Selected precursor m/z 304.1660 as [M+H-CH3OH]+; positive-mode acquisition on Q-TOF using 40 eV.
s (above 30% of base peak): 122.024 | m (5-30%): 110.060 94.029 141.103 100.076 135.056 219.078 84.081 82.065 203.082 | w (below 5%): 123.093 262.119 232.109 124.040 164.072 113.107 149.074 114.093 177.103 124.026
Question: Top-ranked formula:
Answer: C17H25N3O4
Question: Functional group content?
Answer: amide; methoxy; pyridine; pyrrolidine
Question: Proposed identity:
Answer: 2-(methoxymethyl)-N-methyl-1-[2-(propan-2-yloxy)pyridine-3-carbonyl]pyrrolidine-2-carboxamide
Question: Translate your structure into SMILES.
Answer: CNC(=O)C1(COC)CCCN1C(=O)c1cccnc1OC(C)C
